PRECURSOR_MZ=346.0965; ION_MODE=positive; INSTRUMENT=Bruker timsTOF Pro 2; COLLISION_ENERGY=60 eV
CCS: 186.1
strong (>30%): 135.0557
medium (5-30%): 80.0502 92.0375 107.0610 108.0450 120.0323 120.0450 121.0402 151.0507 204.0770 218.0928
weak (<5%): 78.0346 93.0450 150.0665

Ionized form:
[M+H]+
Neutral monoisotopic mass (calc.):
345.0880
Write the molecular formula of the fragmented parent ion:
C17H17ClN3O3+
Interpreted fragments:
218.0928 C11H12N3O2+, 204.0770 C10H10N3O2+, 150.0665 C7H8N3O+, 108.0450 C6H6NO+, 92.0375 C5H4N2+, 80.0502 C5H6N+
Which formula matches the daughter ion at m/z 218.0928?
C11H12N3O2+
Which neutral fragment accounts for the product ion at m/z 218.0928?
C6H5ClO
Formula:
C17H16ClN3O3
DBE:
11
Contained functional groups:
methoxy, benzene ring, pyridine, aryl chloride
Proposed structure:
COc1cnccc1-c1noc(C(C)(C)Oc2ccc(Cl)cc2)n1
